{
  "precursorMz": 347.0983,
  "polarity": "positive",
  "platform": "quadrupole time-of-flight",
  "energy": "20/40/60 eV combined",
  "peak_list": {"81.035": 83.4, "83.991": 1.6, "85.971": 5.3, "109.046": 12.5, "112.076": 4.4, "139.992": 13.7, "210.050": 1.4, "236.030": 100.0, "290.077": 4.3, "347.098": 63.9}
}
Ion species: [M+H]+
Elemental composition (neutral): C16H15FN4O2S
Can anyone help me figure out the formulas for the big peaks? 236.030 C10H7FN3OS+, 112.076 C6H10NO+, 109.046 C7H6F+
Exam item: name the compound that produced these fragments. 1-{5-[(3-fluorophenyl)methyl]-1,3,4-thiadiazol-2-yl}-3-[(furan-2-yl)methyl]-3-methylurea
Please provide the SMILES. CN(Cc1ccco1)C(=O)Nc1nnc(Cc2cccc(F)c2)s1
